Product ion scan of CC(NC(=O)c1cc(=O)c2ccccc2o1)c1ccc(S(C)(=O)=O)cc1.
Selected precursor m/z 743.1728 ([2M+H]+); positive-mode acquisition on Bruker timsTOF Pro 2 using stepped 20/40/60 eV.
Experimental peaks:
372.091  100 "C19H18NO5S+"
190.051  35 "C10H8NO3+"
183.048  18 "C9H11O2S+"
121.065  7
